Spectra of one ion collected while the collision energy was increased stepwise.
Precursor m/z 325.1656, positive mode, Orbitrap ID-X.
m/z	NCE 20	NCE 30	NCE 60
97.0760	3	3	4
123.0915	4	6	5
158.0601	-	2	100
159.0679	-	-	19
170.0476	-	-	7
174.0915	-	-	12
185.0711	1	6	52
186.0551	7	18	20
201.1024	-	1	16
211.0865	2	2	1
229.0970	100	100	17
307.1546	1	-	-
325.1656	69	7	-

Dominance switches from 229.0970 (C13H13N2O2+) to 158.0601 (C10H8NO+) across the collision energy range.
- Which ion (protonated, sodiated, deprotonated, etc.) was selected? [M+H]+
- Formula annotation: C18H20N4O2
- Structure, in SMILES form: COc1ccc2nccc(C(=O)NCCn3nc(C)cc3C)c2c1
